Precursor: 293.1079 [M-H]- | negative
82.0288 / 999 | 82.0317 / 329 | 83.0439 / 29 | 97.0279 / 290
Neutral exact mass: 294.1150. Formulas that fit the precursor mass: C13H18N4O2S (+0.4 ppm), C14H24Cl2O2 (-0.5 ppm), C11H23N2O3PS (-5.2 ppm), C9H18N4O7 (-8.1 ppm), C6H18F3N6O2P (-9.9 ppm); 32 CHNOPSFCl formulas within 10 ppm. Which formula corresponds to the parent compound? C13H18N4O2S. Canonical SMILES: Cc1cc(NC(=O)NC(C)(C)c2nc(C)c(C)s2)no1. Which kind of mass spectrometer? Bruker timsTOF Pro 2. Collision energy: 60 eV. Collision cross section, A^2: 176.1.
